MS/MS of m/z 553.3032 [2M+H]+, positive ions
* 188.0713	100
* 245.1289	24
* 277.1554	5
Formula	C15H20N2O3
Smiles	C1C(C(=O)Nc2ccccc2COC)CC(=O)N1CC
Name	1-ethyl-N-[2-(methoxymethyl)phenyl]-5-oxopyrrolidine-3-carboxamide
Instrument	Bruker timsTOF Pro 2
Collision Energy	40 eV
Ccs	228.2
